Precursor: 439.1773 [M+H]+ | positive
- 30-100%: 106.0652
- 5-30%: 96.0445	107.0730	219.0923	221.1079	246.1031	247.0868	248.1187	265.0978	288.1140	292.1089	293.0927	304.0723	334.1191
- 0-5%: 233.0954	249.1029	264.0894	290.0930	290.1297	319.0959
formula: C26H22N4O3
precursor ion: C26H23N4O3+
smiles: Cc1noc(C)c1-c1cnc2c(-c3ccc(C(=O)O)cc3)cn(C(C)c3ccccn3)c2c1
instrument: Orbitrap ID-X
collision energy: NCE 60
